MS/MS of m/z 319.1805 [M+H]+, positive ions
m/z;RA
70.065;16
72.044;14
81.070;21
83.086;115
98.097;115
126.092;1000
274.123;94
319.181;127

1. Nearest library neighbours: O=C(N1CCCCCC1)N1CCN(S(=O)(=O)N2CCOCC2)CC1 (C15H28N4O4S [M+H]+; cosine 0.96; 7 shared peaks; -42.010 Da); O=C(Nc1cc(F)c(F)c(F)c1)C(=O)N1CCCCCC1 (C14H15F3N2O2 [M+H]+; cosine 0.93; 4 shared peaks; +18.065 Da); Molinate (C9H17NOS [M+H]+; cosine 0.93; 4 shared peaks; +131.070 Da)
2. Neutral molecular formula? C13H26N4O3S
3. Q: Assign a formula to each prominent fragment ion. 274.123 C11H20N3O3S+, 126.092 C7H12NO+, 98.097 C6H12N+, 83.086 C6H11+
4. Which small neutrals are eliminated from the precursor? C2H7N (dimethylamine or ethylamine) to 274.123
5. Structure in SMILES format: CN(C)S(=O)(=O)N1CCN(C(=O)N2CCCCCC2)CC1
6. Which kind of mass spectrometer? Bruker timsTOF Pro 2
7. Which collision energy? stepped 20/40/60 eV
8. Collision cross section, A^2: 167.8
